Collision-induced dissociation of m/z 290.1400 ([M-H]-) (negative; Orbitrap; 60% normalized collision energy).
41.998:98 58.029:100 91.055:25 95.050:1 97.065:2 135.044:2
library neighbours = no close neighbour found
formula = C16H21NO4
fragments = 91.055 C7H7-; 58.029 C2H4NO-; 41.998 CNO-
diagnostic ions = 41.998 = cyanate
smiles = O=C(CC1CCCCO1)NCCc1cccc(C(=O)O)c1
